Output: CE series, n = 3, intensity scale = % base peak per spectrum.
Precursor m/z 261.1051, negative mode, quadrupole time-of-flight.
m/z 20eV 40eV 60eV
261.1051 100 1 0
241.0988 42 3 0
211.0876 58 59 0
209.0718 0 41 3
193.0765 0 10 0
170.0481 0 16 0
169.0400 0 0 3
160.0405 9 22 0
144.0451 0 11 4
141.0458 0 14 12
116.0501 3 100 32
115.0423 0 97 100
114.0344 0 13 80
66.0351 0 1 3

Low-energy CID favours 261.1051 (C14H14FN2O2-), whereas high-energy CID favours 115.0423 (C8H5N-).
- What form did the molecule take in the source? [M-H]-
- Top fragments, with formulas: 241.0988 C14H13N2O2-, 211.0876 C13H11N2O-, 209.0718 C13H9N2O-, 170.0481 C10H6N2O-, 144.0451 C9H6NO-, 141.0458 C9H5N2-, 116.0501 C8H6N-, 115.0423 C8H5N-
- Molecular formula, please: C14H15FN2O2
- Assigned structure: O=C(c1ccc2cc[nH]c2c1)N1CC(F)CC1CO
